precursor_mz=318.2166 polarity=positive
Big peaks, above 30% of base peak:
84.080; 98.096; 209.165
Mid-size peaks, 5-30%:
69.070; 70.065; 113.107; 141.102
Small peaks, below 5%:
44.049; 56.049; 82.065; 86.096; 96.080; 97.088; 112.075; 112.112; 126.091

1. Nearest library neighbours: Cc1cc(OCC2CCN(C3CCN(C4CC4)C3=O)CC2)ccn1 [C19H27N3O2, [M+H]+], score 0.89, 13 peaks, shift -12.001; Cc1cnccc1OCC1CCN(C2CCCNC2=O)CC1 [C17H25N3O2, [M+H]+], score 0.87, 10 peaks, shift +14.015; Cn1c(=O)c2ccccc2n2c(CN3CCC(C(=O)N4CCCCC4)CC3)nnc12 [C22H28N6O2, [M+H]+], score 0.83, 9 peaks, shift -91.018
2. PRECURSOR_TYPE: [M+H]+
3. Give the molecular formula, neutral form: C18H27N3O2
4. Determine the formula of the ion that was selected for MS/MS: C18H28N3O2+
5. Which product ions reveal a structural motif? 84.080 = tetrahydropyridinium (piperidine type)
6. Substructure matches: lactam; tertiary amine; pyridine; piperidine
7. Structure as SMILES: Cc1cccnc1OCC1CCN(C2CCCCNC2=O)CC1
8. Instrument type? Orbitrap ID-X
9. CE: NCE 60
